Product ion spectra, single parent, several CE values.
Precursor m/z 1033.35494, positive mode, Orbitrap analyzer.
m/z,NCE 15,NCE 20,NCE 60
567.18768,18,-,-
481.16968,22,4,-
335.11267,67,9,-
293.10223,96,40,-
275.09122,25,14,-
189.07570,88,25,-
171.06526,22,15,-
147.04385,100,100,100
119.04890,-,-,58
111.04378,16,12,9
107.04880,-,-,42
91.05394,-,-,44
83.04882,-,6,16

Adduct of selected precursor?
[M+H]+
Major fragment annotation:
481.16968 C23H29O11+; 189.07570 C8H13O5+; 171.06526 C8H11O4+; 147.04385 C9H7O2+; 119.04890 C8H7O+; 111.04378 C6H7O2+; 107.04880 C7H7O+; 91.05394 C7H7+
Based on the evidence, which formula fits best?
C49H60O24
Suggested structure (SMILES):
CC(=O)OC1C(OC2C(C)OC(Oc3cc(O)c(C4OCC(O)C(O)C4OC4OC(C)C(O)C(O)C4O)c(O)c3C(=O)CCc3ccc(O)cc3)C(OC(=O)C=Cc3ccc(O)cc3)C2O)OC(C)C(O)C1O
